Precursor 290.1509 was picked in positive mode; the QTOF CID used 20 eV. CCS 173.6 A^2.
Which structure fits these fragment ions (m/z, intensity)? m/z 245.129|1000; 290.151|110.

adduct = [M+H]+
candidate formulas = C8H19N9OS (+1.0 ppm), C15H19N3O3 (+3.4 ppm), C9H21F2N3O5 (-4.5 ppm); 21 CHNOPSFCl formulas within 10 ppm
formula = C15H19N3O3
fragments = 245.129 C14H17N2O2+
neutral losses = CH3NO (formamide (or NH3 + CO)) to 245.129
smiles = C(COc1cccc(C#N)c1)N1CCOC(C)C1C(N)=O
